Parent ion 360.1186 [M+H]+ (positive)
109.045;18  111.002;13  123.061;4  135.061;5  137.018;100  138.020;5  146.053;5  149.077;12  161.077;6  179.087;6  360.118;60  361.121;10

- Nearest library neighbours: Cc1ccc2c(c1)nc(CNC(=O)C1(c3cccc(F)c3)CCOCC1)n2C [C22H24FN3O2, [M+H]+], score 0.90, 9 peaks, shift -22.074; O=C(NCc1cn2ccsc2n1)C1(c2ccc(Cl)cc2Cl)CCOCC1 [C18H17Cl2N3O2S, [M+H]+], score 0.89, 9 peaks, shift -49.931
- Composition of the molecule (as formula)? C18H18FN3O2S
- Fragment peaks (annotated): 179.087 C11H12FO+, 149.077 C10H10F+, 109.045 C7H6F+
- Diagnostic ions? 109.045 = fluorobenzyl
- Structure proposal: O=C(NCc1cn2ccsc2n1)C1(c2cccc(F)c2)CCOCC1
- Structure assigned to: 4-(3-fluorophenyl)-N-({imidazo[2,1-b][1,3]thiazol-6-yl}methyl)oxane-4-carboxamide
- Which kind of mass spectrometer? Bruker timsTOF Pro 2
- Which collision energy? stepped 20/40/60 eV
- Collision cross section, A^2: 183.5
